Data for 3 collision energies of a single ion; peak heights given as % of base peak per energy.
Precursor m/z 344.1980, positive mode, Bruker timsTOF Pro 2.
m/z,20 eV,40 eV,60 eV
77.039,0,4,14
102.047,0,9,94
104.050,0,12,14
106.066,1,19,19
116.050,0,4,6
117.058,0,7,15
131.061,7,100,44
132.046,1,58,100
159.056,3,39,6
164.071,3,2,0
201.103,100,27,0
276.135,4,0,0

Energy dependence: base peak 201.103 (C12H13N2O+) at low CE -> 132.046 (C8H6NO+) at high CE.
Adduct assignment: [M+H]+. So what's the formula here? C19H25N3O3. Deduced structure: CCCc1nc(C(NC(=O)COC2CCCC2)c2ccccc2)no1. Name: 2-(cyclopentyloxy)-N-[phenyl(5-propyl-1,2,4-oxadiazol-3-yl)methyl]acetamide.
